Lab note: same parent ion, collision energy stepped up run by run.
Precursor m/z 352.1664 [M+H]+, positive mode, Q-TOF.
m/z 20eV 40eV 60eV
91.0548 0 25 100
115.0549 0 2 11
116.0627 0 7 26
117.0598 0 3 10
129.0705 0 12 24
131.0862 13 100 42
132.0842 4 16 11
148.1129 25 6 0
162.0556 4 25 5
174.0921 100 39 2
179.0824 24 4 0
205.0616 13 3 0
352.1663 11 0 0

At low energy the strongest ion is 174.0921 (C11H12NO+), but at high energy 91.0548 (C7H7+) outgrows it.
FORMULA: C20H21N3O3
NAME: 1-methyl-N-[2-(2-oxo-2,3-dihydro-1,3-benzoxazol-3-yl)ethyl]-1,2,3,4-tetrahydroisoquinoline-2-carboxamide
SMILES: CC1c2ccccc2CCN1C(=O)NCCn1c(=O)oc2ccccc21
